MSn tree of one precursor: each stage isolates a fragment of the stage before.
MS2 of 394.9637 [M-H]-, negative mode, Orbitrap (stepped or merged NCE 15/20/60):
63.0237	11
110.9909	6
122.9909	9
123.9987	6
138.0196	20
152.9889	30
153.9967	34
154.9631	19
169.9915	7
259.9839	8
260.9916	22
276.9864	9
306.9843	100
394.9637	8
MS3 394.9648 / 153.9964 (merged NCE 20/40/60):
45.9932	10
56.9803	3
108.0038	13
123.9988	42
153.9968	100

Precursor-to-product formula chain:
C14H7N2O8S2-, minus C8H3NO6S gives C6H4NO2S-
Formula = C14H8N2O8S2
Smiles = [O-][N+](=O)c1ccc(SSc2ccc([N+](=O)[O-])c(C(=O)O)c2)cc1C(=O)O
